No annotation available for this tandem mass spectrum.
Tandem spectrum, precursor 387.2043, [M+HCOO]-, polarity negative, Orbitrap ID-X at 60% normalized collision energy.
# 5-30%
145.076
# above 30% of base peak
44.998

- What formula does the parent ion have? C20H27N4O4-
- Top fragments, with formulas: 145.076 C9H9N2-
- Looking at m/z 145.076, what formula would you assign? C9H9N2-
- Which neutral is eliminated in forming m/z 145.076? C11H18N2O4
- Elemental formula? C19H26N4O2
- Functional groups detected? amide; benzene ring; piperidine; imidazole
- Connectivity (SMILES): CCc1nc2ccccc2n1C1CCN(C(=O)C(C)NC(C)=O)CC1
